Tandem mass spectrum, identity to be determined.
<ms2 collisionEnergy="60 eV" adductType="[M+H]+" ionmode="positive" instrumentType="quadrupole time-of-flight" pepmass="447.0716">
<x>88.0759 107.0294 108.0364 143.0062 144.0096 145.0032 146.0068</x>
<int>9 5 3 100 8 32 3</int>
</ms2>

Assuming [M+H]+, what neutral mass results? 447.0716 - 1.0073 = 446.0643 Da.
Only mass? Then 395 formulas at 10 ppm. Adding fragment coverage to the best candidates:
C21H14F3N2O4P 0.0 ppm, 100%
C15H8F2N10O5 -0.9 ppm, 100%
C19H21Cl2FN2O3S +2.1 ppm, 100%
Coverage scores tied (C19H21Cl2FN2O3S, C15H8F2N10O5); formula set to C19H21Cl2FN2O3S (+2.1 ppm, RDBE 9).
The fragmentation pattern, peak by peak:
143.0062 C7H5ClF+, loss of C12H17ClN2O3S
107.0294 C7H4F+, loss of C12H18Cl2N2O3S
88.0759 C4H10NO+, loss of C15H12Cl2FNO2S
Likely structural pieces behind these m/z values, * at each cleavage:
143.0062 *Cc1ccc(F)c(Cl)c1
107.0294 *Cc1ccc(F)c(*)c1
88.0759 *N1CCOCC1
Record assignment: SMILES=O=S(=O)(Cc1ccc(F)c(Cl)c1)NCC(c1ccccc1Cl)N1CCOCC1; formula=C19H21Cl2FN2O3S
Isomeric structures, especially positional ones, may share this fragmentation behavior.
